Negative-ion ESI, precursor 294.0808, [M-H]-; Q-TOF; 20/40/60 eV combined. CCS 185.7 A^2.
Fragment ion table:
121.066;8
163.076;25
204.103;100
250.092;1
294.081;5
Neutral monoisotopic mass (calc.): 295.0878
Elemental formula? C14H17NO4S
Q: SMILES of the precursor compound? C(=O)(NC1(C(=O)O)CCSC1)c1ccc(COC)cc1
What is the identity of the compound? 3-[4-(methoxymethyl)benzamido]thiolane-3-carboxylic acid
